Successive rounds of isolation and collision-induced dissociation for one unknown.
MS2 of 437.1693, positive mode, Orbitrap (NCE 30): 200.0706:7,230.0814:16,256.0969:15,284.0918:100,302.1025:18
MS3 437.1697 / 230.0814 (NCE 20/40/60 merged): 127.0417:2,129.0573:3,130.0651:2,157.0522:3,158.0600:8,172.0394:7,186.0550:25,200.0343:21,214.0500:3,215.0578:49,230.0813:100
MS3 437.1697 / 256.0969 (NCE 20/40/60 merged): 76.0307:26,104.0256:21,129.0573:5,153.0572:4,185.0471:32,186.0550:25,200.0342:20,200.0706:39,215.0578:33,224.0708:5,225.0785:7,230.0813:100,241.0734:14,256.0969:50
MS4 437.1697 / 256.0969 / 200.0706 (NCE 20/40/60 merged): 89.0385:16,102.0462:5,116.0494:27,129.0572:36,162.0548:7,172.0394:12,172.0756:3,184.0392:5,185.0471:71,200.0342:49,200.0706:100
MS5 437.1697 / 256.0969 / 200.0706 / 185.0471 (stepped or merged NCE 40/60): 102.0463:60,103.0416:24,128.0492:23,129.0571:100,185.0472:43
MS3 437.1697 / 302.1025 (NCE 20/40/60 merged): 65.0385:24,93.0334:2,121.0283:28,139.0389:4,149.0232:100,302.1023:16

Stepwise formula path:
C24H25N2O6+, minus C9H11NO3 gives C15H14NO3+, minus C3H4O gives C12H10NO2+, minus CH3 gives C11H7NO2+
Q: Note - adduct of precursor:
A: [M+H]+
Q: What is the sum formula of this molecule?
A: C24H24N2O6
Q: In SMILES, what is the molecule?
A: COc1ccc(NC(=O)c2cccc(C(=O)Nc3ccc(OC)cc3OC)c2)c(OC)c1
